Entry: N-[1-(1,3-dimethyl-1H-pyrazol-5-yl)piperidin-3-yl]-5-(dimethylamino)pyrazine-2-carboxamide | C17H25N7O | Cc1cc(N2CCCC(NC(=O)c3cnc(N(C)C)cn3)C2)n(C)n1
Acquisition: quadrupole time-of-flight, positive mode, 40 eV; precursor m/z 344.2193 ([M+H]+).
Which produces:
s > 30 %: 95.0610; 122.0720; 150.0669; 178.1346
m 5–30 %: 80.0380; 110.0720; 124.0877; 163.1112
